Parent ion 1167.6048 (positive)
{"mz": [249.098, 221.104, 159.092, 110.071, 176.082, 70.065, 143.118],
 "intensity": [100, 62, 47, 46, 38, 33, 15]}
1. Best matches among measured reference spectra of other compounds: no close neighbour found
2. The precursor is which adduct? [M+H]+
3. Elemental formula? C56H78N16O12
4. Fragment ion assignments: 249.098 C11H13N4O3+, 221.104 C10H13N4O2+, 159.092 C10H11N2+
5. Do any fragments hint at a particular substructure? 159.092 = tryptophan immonium; 110.071 = histidine immonium; 70.065 = pyrrolinium (proline/pyrrolidine immonium)
6. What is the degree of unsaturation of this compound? 26
7. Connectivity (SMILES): CCNC(=O)C1CCCN1C(=O)C(CCCN=C(N)N)NC(=O)C(CC(C)C)NC(=O)C(C)NC(=O)C(Cc1ccc(O)cc1)NC(=O)C(CO)NC(=O)C(Cc1c[nH]c2ccccc12)NC(=O)C(Cc1cnc[nH]1)NC(=O)C1CCC(=O)N1
8. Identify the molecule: Alarelin
9. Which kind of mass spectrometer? Orbitrap ID-X
10. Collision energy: merged NCE 20/45/60
